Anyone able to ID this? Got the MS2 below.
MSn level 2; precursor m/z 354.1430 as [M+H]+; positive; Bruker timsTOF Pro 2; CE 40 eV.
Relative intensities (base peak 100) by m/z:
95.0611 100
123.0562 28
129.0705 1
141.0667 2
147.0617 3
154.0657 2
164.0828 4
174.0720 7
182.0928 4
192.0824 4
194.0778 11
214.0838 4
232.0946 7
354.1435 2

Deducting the [M+H]+ adduct from the precursor gives 354.1430 - 1.0073 = 353.1357 Da.
The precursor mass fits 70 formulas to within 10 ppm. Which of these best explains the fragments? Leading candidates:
C12H16FN9O3 -0.8 ppm, 100%
C17H18F3N3O2 +1.7 ppm, 100%
C13H20N7O3P -2.3 ppm, 100%
C15H15N9O2 +2.4 ppm, 100%
C17H21F2N3OS -4.6 ppm, 99%
Although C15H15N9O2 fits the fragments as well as C17H18F3N3O2 does, the formula is C17H18F3N3O2 (+1.7 ppm, RDBE 9).
What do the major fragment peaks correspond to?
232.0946 C11H13F3NO+, loss of C6H6N2O
214.0838 C11H11F3N+, loss of C6H8N2O2
194.0778 C11H10F2N+, loss of C6H9FN2O2
192.0824 C11H11FNO+, loss of C6H8F2N2O
182.0928 C8H12N3O2+, loss of C9H7F3
Output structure Cc1[nH]cnc1CC(=O)N1CC(O)CC1c1ccccc1C(F)(F)F, formula C17H18F3N3O2.
